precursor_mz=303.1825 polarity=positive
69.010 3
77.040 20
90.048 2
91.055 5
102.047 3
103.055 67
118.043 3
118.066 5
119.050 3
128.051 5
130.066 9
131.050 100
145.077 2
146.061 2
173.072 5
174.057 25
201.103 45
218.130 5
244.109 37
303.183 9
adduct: [M+H]+
candidate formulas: C13H23FN4O3 (-0.6 ppm), C16H22N4O2 (+3.1 ppm), C11H22F4N4O (+7.4 ppm), C11H20F2N8 (-8.9 ppm); 17 CHNOPSFCl formulas within 10 ppm
formula: C16H22N4O2
fragments: 244.109 C13H14N3O2+; 201.103 C12H13N2O+; 173.072 C10H9N2O+; 131.050 C9H7O+; 130.066 C9H8N+; 118.066 C8H8N+; 103.055 C8H7+; 77.040 C6H5+
groups: urea, benzene ring
smiles: N(C(=O)NCCc1ccc(-c2nc(CC)no2)cc1)C(C)C
instrument: Bruker timsTOF Pro 2
collision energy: 20/40/60 eV combined
ccs: 178.7
